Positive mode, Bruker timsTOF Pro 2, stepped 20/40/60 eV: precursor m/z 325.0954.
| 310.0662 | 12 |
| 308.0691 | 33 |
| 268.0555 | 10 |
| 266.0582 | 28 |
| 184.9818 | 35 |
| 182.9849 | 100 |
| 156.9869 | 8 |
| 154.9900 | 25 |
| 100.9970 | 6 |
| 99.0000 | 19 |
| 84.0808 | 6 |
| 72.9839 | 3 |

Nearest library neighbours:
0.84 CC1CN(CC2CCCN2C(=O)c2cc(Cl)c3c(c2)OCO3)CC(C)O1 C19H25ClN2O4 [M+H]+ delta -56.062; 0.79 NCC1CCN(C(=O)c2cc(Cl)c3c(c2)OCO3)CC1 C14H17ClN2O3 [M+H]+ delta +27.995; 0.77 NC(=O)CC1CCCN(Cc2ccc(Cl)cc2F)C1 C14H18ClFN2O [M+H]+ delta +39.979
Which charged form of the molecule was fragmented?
[M+H]+
Monoisotopic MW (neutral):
324.0877
Formula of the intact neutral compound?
C15H17ClN2O4
Report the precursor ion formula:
C15H18ClN2O4+
Major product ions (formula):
308.0691 C15H15ClNO4+, 266.0582 C13H13ClNO3+, 182.9849 C8H4ClO3+, 154.9900 C7H4ClO2+, 99.0000 C5H4Cl+, 84.0808 C5H10N+
Which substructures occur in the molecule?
amide, benzene ring, piperidine, aryl chloride
What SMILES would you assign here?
NC(=O)CC1CCCCN1C(=O)c1cc(Cl)c2c(c1)OCO2
